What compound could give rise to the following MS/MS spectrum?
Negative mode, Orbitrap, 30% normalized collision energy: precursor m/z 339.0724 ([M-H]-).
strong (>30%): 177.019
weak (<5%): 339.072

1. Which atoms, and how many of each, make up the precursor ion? C15H15O9-
2. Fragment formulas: 177.019 C9H5O4-
3. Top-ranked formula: C15H16O9
4. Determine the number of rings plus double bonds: 8
5. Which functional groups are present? phenol; alcohol; glycoside; benzene ring
6. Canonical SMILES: O=c1ccc2cc(OC3OC(CO)C(O)C(O)C3O)c(O)cc2o1
7. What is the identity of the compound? Esculin
